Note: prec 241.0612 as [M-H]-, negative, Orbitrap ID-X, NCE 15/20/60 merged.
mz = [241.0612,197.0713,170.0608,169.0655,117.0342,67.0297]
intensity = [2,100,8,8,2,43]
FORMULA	C13H10N2O3
GROUPS	carboxylic acid; benzene ring; furan; pyrazole
SMILES	O=C(O)c1oc2ccccc2c1Cn1cccn1
